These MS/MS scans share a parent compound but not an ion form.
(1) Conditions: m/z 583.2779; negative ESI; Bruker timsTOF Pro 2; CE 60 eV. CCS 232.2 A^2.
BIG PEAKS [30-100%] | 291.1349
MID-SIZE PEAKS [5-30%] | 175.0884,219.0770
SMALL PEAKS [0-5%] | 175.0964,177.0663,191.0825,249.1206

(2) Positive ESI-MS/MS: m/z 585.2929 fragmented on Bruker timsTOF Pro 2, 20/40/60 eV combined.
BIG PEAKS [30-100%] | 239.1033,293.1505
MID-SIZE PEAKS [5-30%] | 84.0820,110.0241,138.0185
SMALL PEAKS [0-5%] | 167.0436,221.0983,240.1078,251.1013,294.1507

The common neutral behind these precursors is 292.1426 from 583.2779 as [2M-H]-, 292.1428 from 585.2929 as [2M+H]+.
Which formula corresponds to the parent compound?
C15H20N2O4
Annotated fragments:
from the [2M+H]+ precursor, 293.1505 C15H21N2O4+; 239.1033 C11H15N2O4+; 138.0185 C6H4NO3+; 110.0241 C5H4NO2+; 84.0820 C5H10N+
Output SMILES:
O=C(c1cc(O)cc(O)n1)N1CCCC(OCC2CC2)C1
Compound:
6-[3-(cyclopropylmethoxy)piperidine-1-carbonyl]pyridine-2,4-diol
